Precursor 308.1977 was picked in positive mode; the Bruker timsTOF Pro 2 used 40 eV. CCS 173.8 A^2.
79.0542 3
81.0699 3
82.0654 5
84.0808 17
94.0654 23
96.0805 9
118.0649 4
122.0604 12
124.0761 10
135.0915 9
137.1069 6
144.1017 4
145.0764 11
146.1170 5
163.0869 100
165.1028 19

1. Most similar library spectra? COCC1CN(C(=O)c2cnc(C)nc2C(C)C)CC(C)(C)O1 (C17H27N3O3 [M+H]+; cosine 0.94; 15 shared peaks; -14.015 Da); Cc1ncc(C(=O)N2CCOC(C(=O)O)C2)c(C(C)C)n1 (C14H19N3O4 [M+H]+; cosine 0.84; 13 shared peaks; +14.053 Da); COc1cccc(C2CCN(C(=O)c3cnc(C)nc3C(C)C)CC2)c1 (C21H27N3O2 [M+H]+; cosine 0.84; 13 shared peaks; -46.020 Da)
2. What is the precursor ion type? [M+H]+
3. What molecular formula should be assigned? C16H25N3O3
4. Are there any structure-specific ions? 84.0808 = tetrahydropyridinium (piperidine type)
5. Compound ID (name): 2-({1-[2-methyl-4-(propan-2-yl)pyrimidine-5-carbonyl]piperidin-3-yl}oxy)ethan-1-ol
6. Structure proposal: Cc1ncc(C(=O)N2CCCC(OCCO)C2)c(C(C)C)n1
